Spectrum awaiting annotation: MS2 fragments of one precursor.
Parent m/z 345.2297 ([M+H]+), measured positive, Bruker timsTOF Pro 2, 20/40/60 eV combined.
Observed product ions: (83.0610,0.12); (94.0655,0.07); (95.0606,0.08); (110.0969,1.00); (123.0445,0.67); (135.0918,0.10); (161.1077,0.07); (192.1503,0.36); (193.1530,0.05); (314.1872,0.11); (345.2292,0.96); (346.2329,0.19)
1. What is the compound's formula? C19H28N4O2
2. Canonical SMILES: Cc1coc(C)c1C(=O)N(C)CC1CCCN(C)C1c1cncn1C
